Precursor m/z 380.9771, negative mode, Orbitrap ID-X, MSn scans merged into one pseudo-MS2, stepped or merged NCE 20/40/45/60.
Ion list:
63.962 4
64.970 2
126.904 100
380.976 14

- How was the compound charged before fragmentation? [M-H]-
- Which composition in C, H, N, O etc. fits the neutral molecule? C11H15IN2O3S
- Annotate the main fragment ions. 126.904 I-
- Rings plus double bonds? 5
- Report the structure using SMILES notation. O=S(=O)(NCc1cccc(I)c1)N1CCOCC1
